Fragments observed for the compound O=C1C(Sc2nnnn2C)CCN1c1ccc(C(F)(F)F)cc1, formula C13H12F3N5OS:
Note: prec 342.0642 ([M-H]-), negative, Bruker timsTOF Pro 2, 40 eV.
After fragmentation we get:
258.020; 42 C11H7F3NOS- | 230.025; 14 C10H7F3NS- | 225.041; 100 | 224.031; 8 | 216.009; 6 C9H5F3NS- | 215.003; 5 |
184.037; 5 | 70.996; 3 C3H3S-
CCS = 172.2
